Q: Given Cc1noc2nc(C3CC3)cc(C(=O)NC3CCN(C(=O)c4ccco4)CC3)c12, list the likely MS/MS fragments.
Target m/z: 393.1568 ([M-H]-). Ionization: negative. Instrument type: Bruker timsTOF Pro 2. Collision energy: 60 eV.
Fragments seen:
tall	90.035,103.042,132.046,133.053
medium	65.005,78.035,102.035,104.051,131.037,146.061,214.064
short	64.020,105.021,116.050,173.069,216.077,216.083
Collision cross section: 203.8
